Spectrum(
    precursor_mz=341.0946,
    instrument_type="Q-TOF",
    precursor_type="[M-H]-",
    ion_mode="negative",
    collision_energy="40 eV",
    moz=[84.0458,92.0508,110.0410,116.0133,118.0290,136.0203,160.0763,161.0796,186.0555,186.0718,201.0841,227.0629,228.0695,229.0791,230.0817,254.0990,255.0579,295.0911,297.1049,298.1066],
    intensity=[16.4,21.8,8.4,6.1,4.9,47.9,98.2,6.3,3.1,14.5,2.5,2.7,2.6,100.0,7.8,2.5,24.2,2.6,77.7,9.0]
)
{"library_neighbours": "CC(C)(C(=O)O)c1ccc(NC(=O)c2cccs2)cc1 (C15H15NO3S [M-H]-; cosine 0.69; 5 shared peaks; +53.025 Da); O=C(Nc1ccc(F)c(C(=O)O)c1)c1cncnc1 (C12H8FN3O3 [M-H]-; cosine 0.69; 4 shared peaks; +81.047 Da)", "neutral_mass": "342.1016", "candidate_formulas": "C8H19ClF4N6S (+0.6 ppm), C18H15FN2O4 (+0.9 ppm), C14H24Cl2O5 (+5.3 ppm), C18H15F5O (-7.1 ppm), C15H25Cl2FOS (+9.2 ppm); 89 CHNOPSFCl formulas within 10 ppm", "formula": "C18H15FN2O4", "fragments": "297.1049 C17H14FN2O2-, 229.0791 C13H10FN2O-, 160.0763 C10H10NO-", "rdbe": "12", "name": "2-({3-[(3-fluorophenyl)carbamoyl]phenyl}carbamoyl)cyclopropane-1-carboxylic acid", "smiles": "O=C(Nc1cccc(F)c1)c1cccc(NC(=O)C2CC2C(=O)O)c1"}
